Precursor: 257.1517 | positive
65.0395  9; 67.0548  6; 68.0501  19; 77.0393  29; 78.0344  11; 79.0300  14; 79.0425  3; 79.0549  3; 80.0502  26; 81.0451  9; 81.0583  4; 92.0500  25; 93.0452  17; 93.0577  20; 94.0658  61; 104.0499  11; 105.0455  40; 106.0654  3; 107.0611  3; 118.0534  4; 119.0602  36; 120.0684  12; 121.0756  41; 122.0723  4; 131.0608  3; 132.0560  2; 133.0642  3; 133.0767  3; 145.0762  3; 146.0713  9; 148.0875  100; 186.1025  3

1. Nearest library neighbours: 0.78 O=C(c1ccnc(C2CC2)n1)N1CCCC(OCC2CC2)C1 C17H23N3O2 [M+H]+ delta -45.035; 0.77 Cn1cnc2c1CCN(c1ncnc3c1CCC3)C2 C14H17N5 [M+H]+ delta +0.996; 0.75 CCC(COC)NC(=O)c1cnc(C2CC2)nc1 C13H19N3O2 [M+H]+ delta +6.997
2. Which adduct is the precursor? [M+H]+
3. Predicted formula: C13H16N6
4. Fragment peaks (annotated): 148.0875 C8H10N3+; 121.0756 C7H9N2+; 105.0455 C6H5N2+
5. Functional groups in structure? pyrimidine
6. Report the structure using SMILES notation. Cc1nc(C2CN(c3cc(C4CC4)ncn3)C2)n[nH]1
7. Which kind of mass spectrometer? Bruker timsTOF Pro 2
8. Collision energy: 60 eV
9. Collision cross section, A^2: 166.2
